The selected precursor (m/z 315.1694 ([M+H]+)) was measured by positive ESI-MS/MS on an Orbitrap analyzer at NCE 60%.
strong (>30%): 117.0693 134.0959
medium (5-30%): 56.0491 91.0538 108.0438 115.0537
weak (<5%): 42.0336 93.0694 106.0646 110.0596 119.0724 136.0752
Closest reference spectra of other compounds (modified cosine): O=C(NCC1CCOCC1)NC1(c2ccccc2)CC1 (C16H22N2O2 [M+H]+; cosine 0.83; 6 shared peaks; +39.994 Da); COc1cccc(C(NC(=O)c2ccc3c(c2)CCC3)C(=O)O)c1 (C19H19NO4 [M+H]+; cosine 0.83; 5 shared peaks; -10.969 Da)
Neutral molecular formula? C18H22N2O3
Assigned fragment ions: 134.0959 C9H12N+, 117.0693 C9H9+, 115.0537 C9H7+, 91.0538 C7H7+, 56.0491 C3H6N+
Molecule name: 1-(4-ethoxyphenyl)-3-(2-hydroxy-2-phenylpropyl)urea
Assigned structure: CCOc1ccc(NC(=O)NCC(C)(O)c2ccccc2)cc1
